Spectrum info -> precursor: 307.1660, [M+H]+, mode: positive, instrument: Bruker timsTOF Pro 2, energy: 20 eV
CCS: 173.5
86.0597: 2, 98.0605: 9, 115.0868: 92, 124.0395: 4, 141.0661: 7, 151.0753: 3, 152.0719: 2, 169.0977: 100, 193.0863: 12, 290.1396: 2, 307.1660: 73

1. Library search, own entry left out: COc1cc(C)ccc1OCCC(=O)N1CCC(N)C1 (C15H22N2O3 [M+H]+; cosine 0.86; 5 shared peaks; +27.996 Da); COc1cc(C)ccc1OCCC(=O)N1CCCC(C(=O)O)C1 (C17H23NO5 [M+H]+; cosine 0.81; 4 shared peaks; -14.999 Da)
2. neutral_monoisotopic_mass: 306.1580
3. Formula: C16H22N2O4
4. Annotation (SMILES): COc1cc(C)ccc1OCCC(=O)N1CCC(C(N)=O)C1
5. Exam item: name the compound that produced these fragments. 1-[3-(2-methoxy-4-methylphenoxy)propanoyl]pyrrolidine-3-carboxamide
